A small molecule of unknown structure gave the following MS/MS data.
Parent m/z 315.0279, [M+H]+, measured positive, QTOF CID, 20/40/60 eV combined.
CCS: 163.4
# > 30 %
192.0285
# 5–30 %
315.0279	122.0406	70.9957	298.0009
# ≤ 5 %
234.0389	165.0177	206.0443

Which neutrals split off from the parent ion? H3N (ammonia) to 298.0009. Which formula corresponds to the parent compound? C12H11FN2O3S2. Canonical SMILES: NC(=O)CS(=O)(=O)Cc1csc(-c2ccc(F)cc2)n1.
